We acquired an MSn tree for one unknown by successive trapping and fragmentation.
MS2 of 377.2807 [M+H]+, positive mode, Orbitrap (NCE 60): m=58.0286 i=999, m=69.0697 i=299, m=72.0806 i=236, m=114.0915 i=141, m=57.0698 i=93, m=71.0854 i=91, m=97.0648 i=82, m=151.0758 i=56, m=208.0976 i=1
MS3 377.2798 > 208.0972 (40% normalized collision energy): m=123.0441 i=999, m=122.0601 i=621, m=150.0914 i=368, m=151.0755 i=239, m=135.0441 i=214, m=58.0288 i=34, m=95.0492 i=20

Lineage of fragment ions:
C22H37N2O3+ -(C11H23N)-> C11H14NO3+
{"formula": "C22H36N2O3", "smiles": "CCOc1cc(CNC2CCC(C)CC2)ccc1OCC(=O)NC(C)(C)C"}
